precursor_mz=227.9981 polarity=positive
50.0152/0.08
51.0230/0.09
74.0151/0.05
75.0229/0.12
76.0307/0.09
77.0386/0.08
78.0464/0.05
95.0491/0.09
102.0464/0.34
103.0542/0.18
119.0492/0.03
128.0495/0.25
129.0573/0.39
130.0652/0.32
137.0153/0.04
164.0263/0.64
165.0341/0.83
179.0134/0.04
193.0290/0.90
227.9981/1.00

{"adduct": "[M+H]+", "neutral_mass": "226.9905", "formula": "C10H7Cl2NO", "fragments": "193.0290 C10H8ClNO+, 165.0341 C9H8ClN+, 164.0263 C9H7ClN+, 130.0652 C9H8N+, 129.0573 C9H7N+", "diagnostic_ions": "77.0386 = phenyl", "class": "Quinolines and derivatives / Haloquinolines", "smiles": "c1cc(C)nc2c(O)c(Cl)cc(Cl)c12", "name": "Chlorquinaldol", "instrument": "Orbitrap ID-X, MSn scans merged into one pseudo-MS2", "collision_energy": "merged NCE 20/40/60"}
